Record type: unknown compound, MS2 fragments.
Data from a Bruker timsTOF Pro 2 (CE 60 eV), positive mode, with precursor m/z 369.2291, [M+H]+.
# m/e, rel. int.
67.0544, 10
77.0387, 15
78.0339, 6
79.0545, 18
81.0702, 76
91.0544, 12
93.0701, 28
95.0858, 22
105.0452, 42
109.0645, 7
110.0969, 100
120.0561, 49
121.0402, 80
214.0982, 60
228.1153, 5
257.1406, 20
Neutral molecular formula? C21H28N4O2
Give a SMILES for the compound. CC(C)C(C)CC(=O)N1CC2CCCC2(c2nc(-c3cccnc3)no2)C1
